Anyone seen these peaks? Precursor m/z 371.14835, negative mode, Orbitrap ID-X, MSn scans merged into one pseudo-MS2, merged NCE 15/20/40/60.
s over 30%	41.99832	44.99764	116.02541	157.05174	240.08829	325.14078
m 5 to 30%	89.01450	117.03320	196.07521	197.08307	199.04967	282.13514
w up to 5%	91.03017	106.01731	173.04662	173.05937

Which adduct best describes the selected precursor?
[M+HCOO]-
Candidate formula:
C16H18N6O2
Major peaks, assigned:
325.14078 C16H17N6O2-, 240.08829 C12H10N5O-, 199.04967 C9H5N5O-, 197.08307 C11H9N4-, 157.05174 C8H5N4-, 116.02541 C6H2N3-, 89.01450 C5HN2-, 41.99832 CNO-
Name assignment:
2-[7-(3-CYCLOPROPYL-1,2,4-OXADIAZOL-5-YL)-[1,2,4]TRIAZOLO[4,3-A]PYRIDIN-3-YL]-N-(PROPAN-2-YL)ACETAMIDE
Which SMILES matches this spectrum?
CC(C)NC(=O)Cc1nnc2cc(-c3nc(C4CC4)no3)ccn12
